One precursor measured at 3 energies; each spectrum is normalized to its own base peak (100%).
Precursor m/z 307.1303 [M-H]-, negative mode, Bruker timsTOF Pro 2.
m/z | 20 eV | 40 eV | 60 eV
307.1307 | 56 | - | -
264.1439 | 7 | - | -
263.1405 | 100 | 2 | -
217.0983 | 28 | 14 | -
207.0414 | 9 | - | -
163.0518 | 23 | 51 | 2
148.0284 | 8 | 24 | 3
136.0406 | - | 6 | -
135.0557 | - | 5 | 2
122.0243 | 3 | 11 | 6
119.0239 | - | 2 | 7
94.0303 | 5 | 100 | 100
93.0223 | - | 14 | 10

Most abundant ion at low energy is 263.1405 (C14H19N2O3-); at high energy it is 94.0303 (C5H4NO-).
{"fragments": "263.1405 C14H19N2O3-; 217.0983 C12H13N2O2-; 163.0518 C8H7N2O2-; 148.0284 C7H4N2O2-; 122.0243 C6H4NO2-; 94.0303 C5H4NO-; 93.0223 C5H3NO-", "formula": "C15H20N2O5", "smiles": "CCOC1CC(NC(=O)c2cc[nH]c(=O)c2)(C(=O)O)C1(C)C", "name": "3-ethoxy-2,2-dimethyl-1-(2-oxo-1,2-dihydropyridine-4-amido)cyclobutane-1-carboxylic acid"}
